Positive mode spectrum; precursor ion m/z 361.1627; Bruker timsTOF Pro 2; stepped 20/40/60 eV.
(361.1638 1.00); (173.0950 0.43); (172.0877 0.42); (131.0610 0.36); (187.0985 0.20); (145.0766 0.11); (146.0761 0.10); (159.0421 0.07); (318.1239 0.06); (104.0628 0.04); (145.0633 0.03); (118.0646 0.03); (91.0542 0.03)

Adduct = [M+H]+
Neutral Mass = 360.1562
Formula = C19H19F3N4
Groups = tertiary amine; benzene ring; trifluoromethyl
Name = methyl({1-[4-(1H-1,2,4-triazol-1-yl)phenyl]ethyl}){[3-(trifluoromethyl)phenyl]methyl}amine
Smiles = CC(c1ccc(-n2cncn2)cc1)N(C)Cc1cccc(C(F)(F)F)c1
